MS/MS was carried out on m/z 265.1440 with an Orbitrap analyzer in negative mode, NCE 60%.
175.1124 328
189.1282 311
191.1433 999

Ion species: [M-H]-
Formulas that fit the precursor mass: C9H23N4O3P (+1.9 ppm), C15H22O4 (-2.0 ppm), C8H19FN6O3 (+3.8 ppm), C8H22N6O2S (-4.6 ppm); 7 CHNOPSFCl formulas within 5 ppm
Suggest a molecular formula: C15H22O4
What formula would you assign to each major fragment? 191.1433 C13H19O-, 189.1282 C13H17O-, 175.1124 C12H15O-
What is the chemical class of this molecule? Prenol lipids / Diterpenoids
What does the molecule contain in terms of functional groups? carboxylic acid, ketone, alcohol
Propose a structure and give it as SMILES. CC1C(=O)CC2C3CCC(C(=O)O)C12CC3(C)CO
